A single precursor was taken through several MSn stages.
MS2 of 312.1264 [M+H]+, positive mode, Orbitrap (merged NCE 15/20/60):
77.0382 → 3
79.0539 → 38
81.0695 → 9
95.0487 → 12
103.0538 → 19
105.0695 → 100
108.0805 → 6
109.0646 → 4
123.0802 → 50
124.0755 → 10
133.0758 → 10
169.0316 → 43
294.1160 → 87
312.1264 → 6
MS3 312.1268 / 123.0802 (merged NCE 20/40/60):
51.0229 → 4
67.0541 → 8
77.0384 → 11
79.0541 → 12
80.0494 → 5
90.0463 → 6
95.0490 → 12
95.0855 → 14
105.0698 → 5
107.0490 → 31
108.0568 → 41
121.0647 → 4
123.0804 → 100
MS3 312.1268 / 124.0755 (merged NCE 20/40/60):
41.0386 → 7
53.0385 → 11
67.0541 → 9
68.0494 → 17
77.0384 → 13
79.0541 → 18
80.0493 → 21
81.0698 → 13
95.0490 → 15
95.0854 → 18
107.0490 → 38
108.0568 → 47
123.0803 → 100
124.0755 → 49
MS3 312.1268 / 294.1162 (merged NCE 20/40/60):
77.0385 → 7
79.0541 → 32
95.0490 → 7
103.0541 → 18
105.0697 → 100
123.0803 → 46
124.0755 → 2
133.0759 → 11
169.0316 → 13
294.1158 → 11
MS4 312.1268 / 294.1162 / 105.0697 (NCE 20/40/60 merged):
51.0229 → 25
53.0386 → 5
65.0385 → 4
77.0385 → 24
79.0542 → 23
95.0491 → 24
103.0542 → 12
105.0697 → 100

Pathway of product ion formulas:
C15H22NO4S+, minus C8H12O3S gives C7H10NO+
C15H22NO4S+, minus H2O gives C15H20NO3S+, minus C7H11NO3S gives C8H9+
{"formula": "C15H21NO4S", "smiles": "Cc1ccc(C)c(S(=O)(=O)N2CCCC2CCC(=O)O)c1"}
